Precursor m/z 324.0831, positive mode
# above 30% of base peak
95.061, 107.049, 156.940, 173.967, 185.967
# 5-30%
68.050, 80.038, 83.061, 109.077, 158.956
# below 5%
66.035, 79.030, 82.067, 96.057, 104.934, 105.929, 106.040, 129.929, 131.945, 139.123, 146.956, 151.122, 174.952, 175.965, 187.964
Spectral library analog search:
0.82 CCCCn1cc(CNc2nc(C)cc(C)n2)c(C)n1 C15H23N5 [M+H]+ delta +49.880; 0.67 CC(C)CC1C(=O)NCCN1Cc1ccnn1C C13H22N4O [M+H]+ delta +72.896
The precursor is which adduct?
[M+H]+
Q: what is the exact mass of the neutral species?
323.0746
What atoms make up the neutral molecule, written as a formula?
C13H18BrN5
Which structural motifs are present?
pyrazole; pyrimidine; aryl bromide
What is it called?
5-bromo-N-[(1-butyl-3-methyl-1H-pyrazol-4-yl)methyl]pyrimidin-2-amine
Propose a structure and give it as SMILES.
CCCCn1cc(CNc2ncc(Br)cn2)c(C)n1
Instrument:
Bruker timsTOF Pro 2
Collision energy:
60 eV
Collision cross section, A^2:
172.5
